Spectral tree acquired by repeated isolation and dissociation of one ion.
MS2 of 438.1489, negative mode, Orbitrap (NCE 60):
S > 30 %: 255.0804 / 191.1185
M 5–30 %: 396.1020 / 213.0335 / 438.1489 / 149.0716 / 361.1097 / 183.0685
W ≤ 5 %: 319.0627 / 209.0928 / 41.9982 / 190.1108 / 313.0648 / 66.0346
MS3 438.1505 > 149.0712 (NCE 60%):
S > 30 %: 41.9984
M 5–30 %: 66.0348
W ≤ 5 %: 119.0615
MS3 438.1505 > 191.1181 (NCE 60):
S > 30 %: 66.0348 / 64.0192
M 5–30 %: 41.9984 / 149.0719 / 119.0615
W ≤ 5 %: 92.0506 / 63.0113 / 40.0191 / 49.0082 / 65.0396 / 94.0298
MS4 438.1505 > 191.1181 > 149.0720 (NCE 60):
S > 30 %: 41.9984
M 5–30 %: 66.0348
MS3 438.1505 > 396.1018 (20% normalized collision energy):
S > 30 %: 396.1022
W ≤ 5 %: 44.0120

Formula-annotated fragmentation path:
C23H24N3O4S- -(C15H15NO3S)-> C8H9N2O-
C23H24N3O4S- -(C12H9NO3S)-> C11H15N2O- -(C3H6)-> C8H9N2O-
C23H24N3O4S- -(C3H6)-> C20H18N3O4S-
Q: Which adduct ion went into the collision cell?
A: [M-H]-
Q: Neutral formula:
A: C23H25N3O4S
Q: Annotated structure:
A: C1CN(C(C)C)C(=O)c2cc(S(=O)(=O)Nc3ccc(Oc4ccccc4)cc3)cn2C1
Q: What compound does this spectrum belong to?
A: 1-OXO-N-(4-PHENOXYPHENYL)-2-(PROPAN-2-YL)-1H,2H,3H,4H,5H-PYRROLO[1,2-A][1,4]DIAZEPINE-8-SULFONAMIDE
